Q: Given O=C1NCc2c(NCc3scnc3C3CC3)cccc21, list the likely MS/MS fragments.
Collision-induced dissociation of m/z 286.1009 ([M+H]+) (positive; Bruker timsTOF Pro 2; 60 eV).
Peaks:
70.995 [40];
77.039 [41] [C6H5+];
98.006 [100] [C4H4NS+];
104.050 [23] [C7H6N+];
106.065 [20] [C7H8N+];
111.027 [28];
118.053 [47] [C7H6N2+];
124.022 [23] [C6H6NS+];
126.038 [21] [C6H8NS+];
131.061 [20] [C8H7N2+];
133.077 [28] [C8H9N2+];
138.038 [71] [C7H8NS+]
